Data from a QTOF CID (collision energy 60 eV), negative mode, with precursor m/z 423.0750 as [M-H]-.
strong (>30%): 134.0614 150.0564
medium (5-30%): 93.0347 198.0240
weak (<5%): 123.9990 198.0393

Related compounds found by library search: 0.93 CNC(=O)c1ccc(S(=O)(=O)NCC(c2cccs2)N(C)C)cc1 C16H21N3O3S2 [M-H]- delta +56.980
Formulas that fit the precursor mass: C18H15F3N4O3S (+1.4 ppm), C24H19ClFO2P (+6.5 ppm), C14H22Cl2N6O3S (-6.7 ppm), C22H15F2N2O3P (+8.1 ppm); 282 CHNOPSFCl formulas within 10 ppm
Write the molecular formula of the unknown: C18H15F3N4O3S
Exercise: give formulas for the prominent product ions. 198.0240 C8H8NO3S-, 134.0614 C8H8NO-
Detected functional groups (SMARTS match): amide, sulfonamide, benzene ring, pyrazole, trifluoromethyl
Structure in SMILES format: CNC(=O)c1ccc(S(=O)(=O)Nc2cnn(-c3ccccc3)c2C(F)(F)F)cc1
